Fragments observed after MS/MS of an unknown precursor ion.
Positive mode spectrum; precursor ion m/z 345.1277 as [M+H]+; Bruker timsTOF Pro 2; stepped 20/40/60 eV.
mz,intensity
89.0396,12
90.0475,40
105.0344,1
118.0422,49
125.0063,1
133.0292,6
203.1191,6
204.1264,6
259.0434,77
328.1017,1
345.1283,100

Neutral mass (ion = [M+H]+): 345.1277 - 1.0073 = 344.1204 Da.
Elemental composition C18H20N2O3S (+2.8 ppm, RDBE 10), picked from 82 formulas within 10 ppm.
Product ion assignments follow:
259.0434 C14H11O3S+, loss of C4H10N2
204.1264 C12H16N2O+, loss of C6H5O2S
203.1191 C12H15N2O+, loss of C6H6O2S
118.0422 C8H6O+, loss of C10H15N2O2S
90.0475 C7H6+, loss of C11H15N2O3S
89.0396 C7H5+, loss of C11H16N2O3S
Answer: (3S)-1-{3-[(benzenesulfonyl)methyl]benzoyl}pyrrolidin-3-amine; C18H20N2O3S; NC1CCN(C(=O)c2cccc(CS(=O)(=O)c3ccccc3)c2)C1
